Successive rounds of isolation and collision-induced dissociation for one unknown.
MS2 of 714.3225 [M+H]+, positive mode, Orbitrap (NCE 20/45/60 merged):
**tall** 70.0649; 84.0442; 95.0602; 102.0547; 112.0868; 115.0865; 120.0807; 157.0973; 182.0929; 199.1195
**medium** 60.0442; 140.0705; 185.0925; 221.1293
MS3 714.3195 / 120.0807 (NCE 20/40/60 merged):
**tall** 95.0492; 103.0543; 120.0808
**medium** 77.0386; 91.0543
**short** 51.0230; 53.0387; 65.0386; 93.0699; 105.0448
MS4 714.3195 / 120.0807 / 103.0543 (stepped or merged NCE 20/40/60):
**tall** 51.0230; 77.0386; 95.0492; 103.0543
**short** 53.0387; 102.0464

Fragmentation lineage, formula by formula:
C32H44N9O10+, minus C24H34N8O10 gives C8H10N+, minus H3N gives C8H7+
1. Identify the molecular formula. C32H43N9O10
2. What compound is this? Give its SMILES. OC(C)C(NC(=O)C(CCC(=O)O)NC(=O)C(CCCN=C(N)N)NC(C)=O)C(=O)NC(Cc1ccccc1)C(=O)Nc1ccc([N+](=O)[O-])cc1
3. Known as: RETF
